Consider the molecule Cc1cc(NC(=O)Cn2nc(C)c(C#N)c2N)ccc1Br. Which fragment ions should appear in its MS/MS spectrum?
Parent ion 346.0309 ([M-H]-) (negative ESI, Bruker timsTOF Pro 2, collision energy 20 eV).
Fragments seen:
120.0203	22
161.0472	100	C7H5N4O-
183.9758	8	C7H7BrN-
346.0318	39	C14H13BrN5O-
Ion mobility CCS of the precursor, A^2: 177.3
